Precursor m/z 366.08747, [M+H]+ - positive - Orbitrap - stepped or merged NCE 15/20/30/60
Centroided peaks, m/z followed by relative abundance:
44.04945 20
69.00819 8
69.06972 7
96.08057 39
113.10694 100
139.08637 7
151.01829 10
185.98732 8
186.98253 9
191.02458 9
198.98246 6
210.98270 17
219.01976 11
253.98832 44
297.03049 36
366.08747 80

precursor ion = C16H18Cl2N5O+
fragments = 253.98832 C10H6Cl2N3O+; 113.10694 C6H13N2+; 96.08057 C6H10N+
formula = C16H17Cl2N5O
smiles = O=C(NCCN1CC=CC1)Nc1ccn(-c2ccc(Cl)cc2Cl)n1
